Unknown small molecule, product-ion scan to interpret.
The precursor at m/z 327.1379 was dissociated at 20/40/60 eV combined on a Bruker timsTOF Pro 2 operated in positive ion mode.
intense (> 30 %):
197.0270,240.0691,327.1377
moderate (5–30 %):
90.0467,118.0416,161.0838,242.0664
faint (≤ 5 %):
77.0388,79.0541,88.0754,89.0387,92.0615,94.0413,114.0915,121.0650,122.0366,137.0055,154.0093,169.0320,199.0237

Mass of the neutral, [M+H]+ basis: 327.1379 - 1.0073 = 326.1306 Da
Elemental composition C15H22N2O4S (+1.8 ppm, RDBE 6), picked from 53 formulas within 10 ppm.
Fragment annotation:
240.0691 C11H14NO3S+, loss of morpholine (C4H9NO)
197.0270 C9H9O3S+, loss of C6H14N2O
161.0838 C10H11NO+, loss of C5H12NO3S
118.0416 C8H6O+, loss of C7H17N2O3S
90.0467 C7H6+, loss of C8H17N2O4S
89.0387 C7H5+, loss of C8H18N2O4S
Substructures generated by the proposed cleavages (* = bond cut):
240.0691 *CCNC(=O)c1ccc(C)c(S(C)(=O)=O)c1
197.0270 *C(=O)c1ccc(C)c(S(C)(=O)=O)c1
161.0838 *CCNC(=O)c1ccc(C)c(*)c1
118.0416 *C(=O)c1ccc(C)c(*)c1
Best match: Cc1ccc(C(=O)NCCN2CCOCC2)cc1S(C)(=O)=O [C15H22N2O4S]
